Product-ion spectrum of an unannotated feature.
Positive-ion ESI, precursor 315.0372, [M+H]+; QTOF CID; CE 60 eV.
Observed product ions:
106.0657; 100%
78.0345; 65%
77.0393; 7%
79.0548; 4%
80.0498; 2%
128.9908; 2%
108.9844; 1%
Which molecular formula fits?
C13H12ClFN2O2S
Proposed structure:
CC(NS(=O)(=O)c1cccc(Cl)c1F)c1ccccn1
